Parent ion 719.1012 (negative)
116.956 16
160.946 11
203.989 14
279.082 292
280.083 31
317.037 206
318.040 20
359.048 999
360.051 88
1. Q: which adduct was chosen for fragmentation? [2M-H]-
2. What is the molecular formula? C14H17ClN2O5S
3. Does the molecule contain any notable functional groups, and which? carboxylic acid, amide, morpholine, thiophene, aryl chloride
4. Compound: 2-(N-{[4-(5-chlorothiophene-2-carbonyl)morpholin-2-yl]methyl}acetamido)acetic acid
5. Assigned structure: CC(=O)N(CC(=O)O)CC1CN(C(=O)c2ccc(Cl)s2)CCO1
6. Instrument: Bruker timsTOF Pro 2
7. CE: 20/40/60 eV combined
8. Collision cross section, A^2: 248.1
